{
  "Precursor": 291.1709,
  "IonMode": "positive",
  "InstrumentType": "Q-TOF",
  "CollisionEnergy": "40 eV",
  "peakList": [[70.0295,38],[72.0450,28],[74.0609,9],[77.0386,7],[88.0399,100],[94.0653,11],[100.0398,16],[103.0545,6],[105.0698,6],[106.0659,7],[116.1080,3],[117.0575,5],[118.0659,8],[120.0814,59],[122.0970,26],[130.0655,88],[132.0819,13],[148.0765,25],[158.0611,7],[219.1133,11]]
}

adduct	[M+H]+
neutral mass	290.1630
candidate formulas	C16H22N2O3 (+2.0 ppm), C10H23N6O2P (+5.6 ppm), C14H19FN6 (-6.5 ppm); 14 CHNOPSFCl formulas within 10 ppm
formula	C16H22N2O3
smiles	O=C(C(=O)Nc1ccccc1CC)N1CCOCCC1C
